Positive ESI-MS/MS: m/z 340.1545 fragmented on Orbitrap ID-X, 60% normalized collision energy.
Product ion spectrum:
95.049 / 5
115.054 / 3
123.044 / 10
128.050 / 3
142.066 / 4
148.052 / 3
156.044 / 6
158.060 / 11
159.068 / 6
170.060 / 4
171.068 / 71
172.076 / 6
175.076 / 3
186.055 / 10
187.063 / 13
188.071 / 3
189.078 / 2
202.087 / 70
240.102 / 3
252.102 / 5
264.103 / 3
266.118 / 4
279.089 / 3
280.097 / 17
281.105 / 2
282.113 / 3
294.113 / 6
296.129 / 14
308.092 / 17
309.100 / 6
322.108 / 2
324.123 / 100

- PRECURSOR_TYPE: [M+H]+
- Identify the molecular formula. C20H21NO4
- Moieties: methoxy; benzene ring; pyridine
- Proper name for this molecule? papaverine
- Which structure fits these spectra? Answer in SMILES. COc1ccc(Cc2nccc3cc(OC)c(OC)cc23)cc1OC
- Usual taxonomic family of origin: Papaveraceae
